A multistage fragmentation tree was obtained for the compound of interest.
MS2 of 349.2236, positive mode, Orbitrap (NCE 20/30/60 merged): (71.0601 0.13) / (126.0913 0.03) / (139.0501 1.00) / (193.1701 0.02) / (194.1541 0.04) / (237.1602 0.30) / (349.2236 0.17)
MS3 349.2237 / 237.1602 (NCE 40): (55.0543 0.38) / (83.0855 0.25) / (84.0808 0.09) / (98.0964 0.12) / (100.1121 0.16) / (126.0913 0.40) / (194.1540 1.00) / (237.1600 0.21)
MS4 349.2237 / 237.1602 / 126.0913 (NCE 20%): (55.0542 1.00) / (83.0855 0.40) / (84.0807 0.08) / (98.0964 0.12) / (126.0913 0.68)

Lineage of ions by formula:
C18H29N4O3+, minus C5H8N2O gives C13H21N2O2+, minus C6H9NO gives C7H12NO+
Q: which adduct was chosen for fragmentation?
[M+H]+
Molecular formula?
C18H28N4O3
Q: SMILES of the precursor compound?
COc1nn(C)cc1C(=O)N1CCC(C(=O)N2CCCC(C)C2)CC1
